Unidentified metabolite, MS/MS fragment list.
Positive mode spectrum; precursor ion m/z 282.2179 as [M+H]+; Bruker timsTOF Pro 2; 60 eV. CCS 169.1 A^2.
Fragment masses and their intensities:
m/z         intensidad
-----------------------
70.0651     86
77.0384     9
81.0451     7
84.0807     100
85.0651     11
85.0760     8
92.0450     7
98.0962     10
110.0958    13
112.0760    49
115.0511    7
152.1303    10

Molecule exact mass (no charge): 281.2103. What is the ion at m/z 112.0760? C6H10NO+. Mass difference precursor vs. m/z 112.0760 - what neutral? C9H18N2O. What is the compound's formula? C15H27N3O2. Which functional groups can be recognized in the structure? amide; secondary amine; pyrrolidine. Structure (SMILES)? O=C(CNCC1CCCO1)N(CC1CCCN1)C1CC1.
